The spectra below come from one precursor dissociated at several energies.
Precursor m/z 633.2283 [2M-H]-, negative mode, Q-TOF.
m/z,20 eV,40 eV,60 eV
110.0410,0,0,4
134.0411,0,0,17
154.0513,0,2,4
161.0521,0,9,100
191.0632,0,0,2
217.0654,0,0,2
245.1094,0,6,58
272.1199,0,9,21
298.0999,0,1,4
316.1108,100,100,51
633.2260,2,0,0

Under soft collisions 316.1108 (C16H15FN3O3-) leads; under hard collisions 161.0521 (C9H6FN2-) leads.
{"fragments": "316.1108 C16H15FN3O3-, 161.0521 C9H6FN2-", "formula": "C16H16FN3O3", "smiles": "O=C(NC(CC1CC1)C(=O)O)c1cnn(-c2ccc(F)cc2)c1"}
